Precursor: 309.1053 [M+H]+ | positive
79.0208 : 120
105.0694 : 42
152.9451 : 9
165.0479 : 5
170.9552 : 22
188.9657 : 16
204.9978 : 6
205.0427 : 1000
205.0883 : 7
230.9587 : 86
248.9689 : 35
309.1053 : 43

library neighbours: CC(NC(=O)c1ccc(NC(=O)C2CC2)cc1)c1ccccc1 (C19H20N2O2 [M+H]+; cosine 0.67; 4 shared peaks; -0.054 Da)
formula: C18H16N2OS
fragments: 205.0427 C10H9N2OS+; 105.0694 C8H9+
smiles: CC(Sc1nc(=O)cc(-c2ccccc2)[nH]1)c1ccccc1
instrument: Orbitrap ID-X
collision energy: 15% (normalized)
